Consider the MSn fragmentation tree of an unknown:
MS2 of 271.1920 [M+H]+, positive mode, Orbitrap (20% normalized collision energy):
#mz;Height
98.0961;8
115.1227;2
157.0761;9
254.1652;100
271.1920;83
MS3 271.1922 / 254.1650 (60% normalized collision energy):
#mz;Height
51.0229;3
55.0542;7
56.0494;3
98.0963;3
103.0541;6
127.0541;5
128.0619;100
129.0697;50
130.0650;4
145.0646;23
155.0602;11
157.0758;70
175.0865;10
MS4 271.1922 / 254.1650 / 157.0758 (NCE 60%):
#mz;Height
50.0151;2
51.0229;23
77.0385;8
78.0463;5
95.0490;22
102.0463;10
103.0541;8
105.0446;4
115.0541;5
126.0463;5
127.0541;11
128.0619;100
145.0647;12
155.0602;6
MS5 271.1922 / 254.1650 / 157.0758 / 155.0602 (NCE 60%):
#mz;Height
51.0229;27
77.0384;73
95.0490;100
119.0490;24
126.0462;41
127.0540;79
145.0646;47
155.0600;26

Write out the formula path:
C16H23N4+, minus H3N gives C16H20N3+, minus C6H11N gives C10H9N2+, minus H2 gives C10H7N2+
Composition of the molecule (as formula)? C16H22N4
Structure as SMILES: CC1CC(N)CCN1Cc1cc(-c2ccccc2)n[nH]1
